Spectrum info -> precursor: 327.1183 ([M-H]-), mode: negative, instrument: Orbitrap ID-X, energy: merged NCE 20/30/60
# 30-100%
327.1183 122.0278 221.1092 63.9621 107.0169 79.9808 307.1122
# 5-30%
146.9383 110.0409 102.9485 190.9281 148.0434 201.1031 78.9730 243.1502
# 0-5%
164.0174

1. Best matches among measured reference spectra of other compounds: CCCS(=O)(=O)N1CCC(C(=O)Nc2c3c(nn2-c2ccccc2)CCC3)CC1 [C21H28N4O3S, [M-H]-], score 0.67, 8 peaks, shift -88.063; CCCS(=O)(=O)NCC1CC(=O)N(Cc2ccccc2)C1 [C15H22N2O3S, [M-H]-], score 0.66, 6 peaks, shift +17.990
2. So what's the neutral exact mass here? 328.1257
3. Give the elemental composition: C15H21FN2O3S
4. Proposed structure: S(=O)(=O)(CCC)N1CCC(C(=O)Nc2ccccc2F)CC1
